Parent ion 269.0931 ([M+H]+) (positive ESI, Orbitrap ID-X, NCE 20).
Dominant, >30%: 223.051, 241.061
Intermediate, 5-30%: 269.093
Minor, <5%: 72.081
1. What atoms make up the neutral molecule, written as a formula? C15H12N2O3
2. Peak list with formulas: 241.061 C13H9N2O3+; 223.051 C13H7N2O2+
3. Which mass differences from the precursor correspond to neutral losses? C2H4 (ethylene) to 241.061, C2H6O (ethanol) to 223.051
4. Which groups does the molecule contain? ester; benzene ring; pyridine
5. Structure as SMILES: CCOC(=O)c1c[nH]c2c(ccc3cccnc32)c1=O
